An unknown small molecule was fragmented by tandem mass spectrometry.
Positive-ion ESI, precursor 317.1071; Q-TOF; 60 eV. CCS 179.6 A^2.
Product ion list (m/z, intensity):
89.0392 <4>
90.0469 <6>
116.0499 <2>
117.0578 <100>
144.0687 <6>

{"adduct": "[M+H]+", "formula": "C15H16N4O2S", "smiles": "CC(C)n1cnc(S(=O)(=O)Nc2ccc3ncccc3c2)c1"}
